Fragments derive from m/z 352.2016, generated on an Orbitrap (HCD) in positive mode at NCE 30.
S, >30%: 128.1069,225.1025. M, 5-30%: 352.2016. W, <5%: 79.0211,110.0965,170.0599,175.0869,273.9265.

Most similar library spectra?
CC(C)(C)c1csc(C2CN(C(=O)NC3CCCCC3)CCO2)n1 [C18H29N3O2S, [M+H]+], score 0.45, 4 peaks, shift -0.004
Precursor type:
[M+H]+
Predicted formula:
C21H25N3O2
Peak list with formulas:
225.1025 C14H13N2O+; 128.1069 C7H14NO+
Any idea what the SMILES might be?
Cc1ccc(Cc2ccccn2)cc1NC(=O)N1CCOC2(CCC2)C1
